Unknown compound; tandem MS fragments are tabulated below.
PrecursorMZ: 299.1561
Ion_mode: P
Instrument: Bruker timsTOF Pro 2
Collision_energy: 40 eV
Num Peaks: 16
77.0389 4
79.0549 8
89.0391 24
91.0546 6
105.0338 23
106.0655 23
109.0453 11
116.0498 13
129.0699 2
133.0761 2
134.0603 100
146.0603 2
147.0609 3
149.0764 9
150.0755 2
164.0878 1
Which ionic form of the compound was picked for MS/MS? [M+H]+. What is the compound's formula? C18H19FN2O. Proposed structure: CC1c2c(F)cccc2CCN1C(=O)c1ccc(CN)cc1.
